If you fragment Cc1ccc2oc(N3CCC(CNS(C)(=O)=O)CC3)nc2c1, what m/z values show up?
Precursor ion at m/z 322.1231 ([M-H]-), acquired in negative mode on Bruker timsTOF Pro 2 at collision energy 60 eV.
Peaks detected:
63.963 5 O2S-
78.974 56 HNO2S-
93.997 73 CH4NO2S-
117.045 5 C7H5N2-
132.046 3 C8H6NO-
145.040 39 C8H5N2O-
146.048 100 C8H6N2O-
